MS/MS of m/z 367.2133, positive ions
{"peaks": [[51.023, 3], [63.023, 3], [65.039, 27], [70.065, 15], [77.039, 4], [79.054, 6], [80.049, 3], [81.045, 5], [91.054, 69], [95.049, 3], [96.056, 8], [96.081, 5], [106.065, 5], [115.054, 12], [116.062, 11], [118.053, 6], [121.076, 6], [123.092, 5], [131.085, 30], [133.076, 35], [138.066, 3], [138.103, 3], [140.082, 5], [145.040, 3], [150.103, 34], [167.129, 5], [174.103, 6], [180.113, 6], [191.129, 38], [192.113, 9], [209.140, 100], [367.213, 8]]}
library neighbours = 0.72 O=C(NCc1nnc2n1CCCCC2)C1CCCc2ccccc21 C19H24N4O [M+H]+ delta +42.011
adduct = [M+H]+
formula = C21H26N4O2
precursor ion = C21H27N4O2+
fragments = 209.140 C10H17N4O+; 191.129 C10H15N4+; 91.054 C7H7+
diagnostic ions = 91.054 = benzyl/tropylium
smiles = CC(=O)Nc1cn[nH]c1C1CCCN(C(=O)C2CCCc3ccccc32)C1
instrument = Orbitrap ID-X, MSn scans merged into one pseudo-MS2
collision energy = stepped or merged NCE 20/30/40/60
